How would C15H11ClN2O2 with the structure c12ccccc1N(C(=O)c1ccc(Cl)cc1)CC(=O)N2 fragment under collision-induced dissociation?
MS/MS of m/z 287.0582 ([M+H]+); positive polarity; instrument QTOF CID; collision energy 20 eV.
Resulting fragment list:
138.995/999  259.064/395  287.059/159  241.053/118  206.084/112  119.060/22
Ion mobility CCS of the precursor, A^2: 163.1
